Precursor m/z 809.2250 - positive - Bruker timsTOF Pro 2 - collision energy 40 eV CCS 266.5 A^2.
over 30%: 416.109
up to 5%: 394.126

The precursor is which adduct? [2M+Na]+
Empirical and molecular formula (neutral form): C20H18F3NO4
Which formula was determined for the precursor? C40H36F6N2NaO8+
